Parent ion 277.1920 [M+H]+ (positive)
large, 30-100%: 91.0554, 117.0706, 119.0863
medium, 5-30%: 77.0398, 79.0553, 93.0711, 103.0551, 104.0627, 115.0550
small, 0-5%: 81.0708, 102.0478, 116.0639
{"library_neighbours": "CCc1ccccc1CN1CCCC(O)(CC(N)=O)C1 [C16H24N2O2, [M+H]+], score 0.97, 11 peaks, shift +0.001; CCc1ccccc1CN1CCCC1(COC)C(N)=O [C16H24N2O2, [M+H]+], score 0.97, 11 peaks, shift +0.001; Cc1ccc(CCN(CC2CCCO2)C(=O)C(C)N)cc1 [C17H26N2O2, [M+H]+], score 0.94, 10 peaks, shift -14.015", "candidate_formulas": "C9H24N8S (+0.9 ppm), C16H24N2O2 (+3.4 ppm), C13H28N2O2S (-8.8 ppm), C9H21FN8O (+9.0 ppm), C11H22F2N6 (-9.7 ppm); 9 CHNOPSFCl formulas within 10 ppm", "formula": "C16H24N2O2", "fragments": "119.0863 C9H11+; 117.0706 C9H9+; 115.0550 C9H7+; 104.0627 C8H8+; 103.0551 C8H7+; 93.0711 C7H9+; 91.0554 C7H7+; 77.0398 C6H5+", "smiles": "CCc1ccccc1CNC(=O)NC1CCC(O)CC1", "instrument": "Bruker timsTOF Pro 2", "collision_energy": "60 eV", "ccs": "169.4"}
